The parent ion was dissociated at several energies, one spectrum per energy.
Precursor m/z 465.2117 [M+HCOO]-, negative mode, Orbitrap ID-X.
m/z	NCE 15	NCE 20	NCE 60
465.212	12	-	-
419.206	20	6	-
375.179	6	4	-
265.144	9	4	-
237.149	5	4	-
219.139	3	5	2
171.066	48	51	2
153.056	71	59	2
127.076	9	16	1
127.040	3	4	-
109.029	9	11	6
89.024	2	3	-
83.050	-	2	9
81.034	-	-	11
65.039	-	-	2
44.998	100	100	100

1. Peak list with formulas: 419.206 C23H31O7-, 171.066 C8H11O4-, 153.056 C8H9O3-, 127.076 C7H11O2-, 109.029 C6H5O2-, 81.034 C5H5O-, 44.998 CHO2-
2. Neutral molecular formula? C23H32O7
3. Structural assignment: CC(O)C(O)C=CC=CC(=O)OC1C=C2COC(=O)C2(O)C2(C)CCCC(C)(C)C12
4. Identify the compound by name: threo-6'-Hydroxyustusolate C
5. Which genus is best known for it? Aspergillus
